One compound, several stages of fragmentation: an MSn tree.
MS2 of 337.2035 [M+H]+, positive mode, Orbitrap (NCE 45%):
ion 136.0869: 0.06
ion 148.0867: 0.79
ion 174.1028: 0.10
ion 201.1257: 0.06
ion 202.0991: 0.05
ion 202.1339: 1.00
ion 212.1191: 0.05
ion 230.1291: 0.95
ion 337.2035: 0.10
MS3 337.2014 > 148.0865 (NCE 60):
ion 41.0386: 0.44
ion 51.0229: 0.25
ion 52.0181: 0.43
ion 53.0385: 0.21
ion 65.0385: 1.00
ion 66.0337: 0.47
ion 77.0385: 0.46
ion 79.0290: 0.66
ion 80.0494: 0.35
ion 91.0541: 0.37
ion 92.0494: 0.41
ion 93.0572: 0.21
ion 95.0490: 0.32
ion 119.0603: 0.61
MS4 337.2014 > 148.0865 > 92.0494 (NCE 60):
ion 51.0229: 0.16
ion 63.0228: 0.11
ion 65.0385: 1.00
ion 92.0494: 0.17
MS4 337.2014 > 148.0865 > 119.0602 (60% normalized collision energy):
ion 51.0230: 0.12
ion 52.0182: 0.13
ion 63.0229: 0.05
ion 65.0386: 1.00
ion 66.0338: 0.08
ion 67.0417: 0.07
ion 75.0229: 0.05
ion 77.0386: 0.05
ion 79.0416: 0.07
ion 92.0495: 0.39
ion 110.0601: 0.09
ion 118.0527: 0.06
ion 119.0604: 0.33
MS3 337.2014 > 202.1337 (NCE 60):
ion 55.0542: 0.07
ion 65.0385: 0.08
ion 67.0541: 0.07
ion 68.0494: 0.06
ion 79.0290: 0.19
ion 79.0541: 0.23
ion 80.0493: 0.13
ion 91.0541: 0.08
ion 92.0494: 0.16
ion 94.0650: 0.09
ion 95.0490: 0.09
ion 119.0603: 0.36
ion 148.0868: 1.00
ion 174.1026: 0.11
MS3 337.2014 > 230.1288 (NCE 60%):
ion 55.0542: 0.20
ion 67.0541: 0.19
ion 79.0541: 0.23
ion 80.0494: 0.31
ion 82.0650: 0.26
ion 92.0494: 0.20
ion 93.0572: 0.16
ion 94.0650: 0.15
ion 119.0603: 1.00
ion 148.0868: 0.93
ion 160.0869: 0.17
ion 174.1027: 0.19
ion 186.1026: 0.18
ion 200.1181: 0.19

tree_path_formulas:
C20H25N4O+ -(C12H15NO)-> C8H10N3+ -(C2H4N2)-> C6H6N+
C20H25N4O+ -(C12H15NO)-> C8H10N3+ -(CH3N)-> C7H7N2+
C20H25N4O+ -(C8H9NO)-> C12H16N3+
C20H25N4O+ -(C7H9N)-> C13H16N3O+
Determine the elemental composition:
C20H24N4O
Q: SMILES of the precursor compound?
Cc1cccc(NC(=O)C2CCN(c3ccc(C4CC4)nn3)CC2)c1
